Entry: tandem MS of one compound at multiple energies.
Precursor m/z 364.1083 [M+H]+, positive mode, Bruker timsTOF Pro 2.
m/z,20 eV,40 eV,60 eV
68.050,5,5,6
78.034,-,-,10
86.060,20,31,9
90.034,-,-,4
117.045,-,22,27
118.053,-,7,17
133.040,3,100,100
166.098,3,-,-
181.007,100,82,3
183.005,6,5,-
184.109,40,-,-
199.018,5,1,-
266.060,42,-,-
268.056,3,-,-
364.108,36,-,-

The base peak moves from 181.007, C7H5N2O2S+, at the lowest energy to 133.040, C7H5N2O+, at the highest.
1. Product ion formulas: 266.060 C11H12N3O3S+; 184.109 C8H14N3O2+; 181.007 C7H5N2O2S+; 133.040 C7H5N2O+; 118.053 C7H6N2+; 117.045 C7H5N2+; 86.060 C4H8NO+
2. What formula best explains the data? C15H17N5O4S
3. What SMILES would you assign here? O=S(=O)(c1c[nH]c2ncccc12)N1CC(O)CC1c1nc(CC)no1
